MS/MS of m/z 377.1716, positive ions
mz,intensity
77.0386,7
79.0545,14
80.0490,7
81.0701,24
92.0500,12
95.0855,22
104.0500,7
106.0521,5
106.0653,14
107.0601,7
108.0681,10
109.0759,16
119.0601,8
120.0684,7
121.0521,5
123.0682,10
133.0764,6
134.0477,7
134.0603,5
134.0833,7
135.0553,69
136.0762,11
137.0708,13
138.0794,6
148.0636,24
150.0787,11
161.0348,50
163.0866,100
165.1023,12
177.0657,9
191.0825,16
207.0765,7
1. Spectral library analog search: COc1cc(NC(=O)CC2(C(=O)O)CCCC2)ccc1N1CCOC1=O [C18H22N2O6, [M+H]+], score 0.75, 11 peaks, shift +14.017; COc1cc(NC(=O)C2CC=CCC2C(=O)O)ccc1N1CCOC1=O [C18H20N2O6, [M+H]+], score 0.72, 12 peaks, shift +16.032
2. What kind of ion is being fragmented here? [M+H]+
3. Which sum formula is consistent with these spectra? C19H24N2O6
4. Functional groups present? carboxylic acid; amide; methoxy; carbamate; benzene ring
5. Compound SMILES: COc1cc(NC(=O)CC2(C(=O)O)CCCCC2)ccc1N1CCOC1=O
6. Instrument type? Bruker timsTOF Pro 2
7. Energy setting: 60 eV
8. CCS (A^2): 186.9
